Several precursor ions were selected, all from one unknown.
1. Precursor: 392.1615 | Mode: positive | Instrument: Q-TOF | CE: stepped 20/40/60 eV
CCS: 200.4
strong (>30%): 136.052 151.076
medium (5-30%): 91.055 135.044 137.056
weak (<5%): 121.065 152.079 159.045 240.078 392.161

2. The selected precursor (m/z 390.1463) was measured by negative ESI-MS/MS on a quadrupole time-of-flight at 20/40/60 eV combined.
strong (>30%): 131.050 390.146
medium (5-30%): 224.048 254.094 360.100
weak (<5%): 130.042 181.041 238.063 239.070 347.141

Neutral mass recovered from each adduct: 391.1542 from 392.1615 as [M+H]+; 391.1536 from 390.1463 as [M-H]-.
Which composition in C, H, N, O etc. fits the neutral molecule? C22H21N3O4
Which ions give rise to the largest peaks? from the [M+H]+ precursor, 159.045 C10H7O2+, 151.076 C9H11O2+, 136.052 C6H6N3O+, 135.044 C8H7O2+, 91.055 C7H7+
Propose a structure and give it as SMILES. COc1cccc(Cn2nccc2NC(=O)C2=Cc3ccccc3OC2)c1OC
